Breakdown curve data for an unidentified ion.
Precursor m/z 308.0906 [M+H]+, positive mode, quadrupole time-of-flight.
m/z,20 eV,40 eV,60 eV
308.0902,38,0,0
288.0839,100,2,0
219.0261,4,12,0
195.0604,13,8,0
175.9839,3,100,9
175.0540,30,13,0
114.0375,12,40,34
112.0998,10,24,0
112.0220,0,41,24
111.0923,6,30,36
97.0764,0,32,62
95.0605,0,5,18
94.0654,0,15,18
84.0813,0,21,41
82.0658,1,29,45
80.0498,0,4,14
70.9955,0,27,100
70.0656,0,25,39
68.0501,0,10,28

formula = C11H18FN3O2S2
smiles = Cc1nc(C)c(S(=O)(=O)N2CCNCC(C)(F)C2)s1
